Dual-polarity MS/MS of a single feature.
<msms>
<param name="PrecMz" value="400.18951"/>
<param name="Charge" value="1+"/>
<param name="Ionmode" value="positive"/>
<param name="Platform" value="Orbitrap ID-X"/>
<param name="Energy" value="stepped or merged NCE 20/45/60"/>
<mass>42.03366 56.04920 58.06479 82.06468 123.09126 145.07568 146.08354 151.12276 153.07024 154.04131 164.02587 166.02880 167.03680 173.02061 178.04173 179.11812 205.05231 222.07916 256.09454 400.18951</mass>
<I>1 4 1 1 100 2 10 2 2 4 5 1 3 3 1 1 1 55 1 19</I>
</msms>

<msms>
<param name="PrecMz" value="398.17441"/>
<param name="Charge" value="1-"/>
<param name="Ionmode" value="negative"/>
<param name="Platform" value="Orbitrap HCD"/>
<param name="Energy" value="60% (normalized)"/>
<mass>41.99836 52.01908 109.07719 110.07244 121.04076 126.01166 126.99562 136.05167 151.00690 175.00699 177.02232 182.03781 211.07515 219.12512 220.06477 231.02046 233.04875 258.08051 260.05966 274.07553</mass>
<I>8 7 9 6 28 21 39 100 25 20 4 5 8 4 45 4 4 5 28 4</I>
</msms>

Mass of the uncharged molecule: 399.1822 from 400.18951 as [M+H]+, 399.1817 from 398.17441 as [M-H]-.
- Which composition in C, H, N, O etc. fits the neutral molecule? C21H26ClN5O
- Annotate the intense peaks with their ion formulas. from the [M+H]+ precursor, 222.07916 C11H13ClN3+, 146.08354 C9H10N2+, 123.09126 C7H11N2+, 56.04920 C3H6N+
- SMILES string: n1(-c2ccc(Cl)cc2)nc(C)c(C)c1NC(=O)C(C)Cc1c(C)nn(C)c1C
- Name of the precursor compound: N-[1-(4-chlorophenyl)-3,4-dimethyl-1H-pyrazol-5-yl]-2-methyl-3-(1,3,5-trimethyl-1H-pyrazol-4-yl)propanamide
